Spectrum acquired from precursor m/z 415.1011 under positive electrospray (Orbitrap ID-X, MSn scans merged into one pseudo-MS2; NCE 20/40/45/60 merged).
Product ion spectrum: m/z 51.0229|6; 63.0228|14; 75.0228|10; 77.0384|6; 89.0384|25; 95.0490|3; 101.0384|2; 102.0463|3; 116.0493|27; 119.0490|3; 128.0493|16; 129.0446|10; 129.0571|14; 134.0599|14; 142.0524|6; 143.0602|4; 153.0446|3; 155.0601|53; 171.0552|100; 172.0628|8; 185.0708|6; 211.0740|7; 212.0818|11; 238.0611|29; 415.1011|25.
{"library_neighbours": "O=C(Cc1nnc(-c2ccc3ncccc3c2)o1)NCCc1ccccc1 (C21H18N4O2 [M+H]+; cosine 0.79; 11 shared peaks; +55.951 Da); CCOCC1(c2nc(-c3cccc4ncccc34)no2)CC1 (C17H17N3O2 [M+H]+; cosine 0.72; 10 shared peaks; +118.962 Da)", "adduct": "[M+H]+", "candidate_formulas": "C22H19FO5S (+0.2 ppm), C20H13F3N4O3 (-0.4 ppm), C18H24ClN2O3PS (+1.1 ppm), C14H23FN2O7S2 (+1.8 ppm), C15H23ClO11 (+2.3 ppm); 128 CHNOPSFCl formulas within 5 ppm", "formula": "C20H13F3N4O3", "fragments": "238.0611 C13H8N3O2+; 134.0599 C8H8NO+; 128.0493 C9H6N+; 116.0493 C8H6N+; 63.0228 C5H3+", "diagnostic_ions": "77.0384 = phenyl", "smiles": "O=C(Cc1nnc(-c2ccc3ncccc3c2)o1)Nc1ccc(OC(F)(F)F)cc1"}
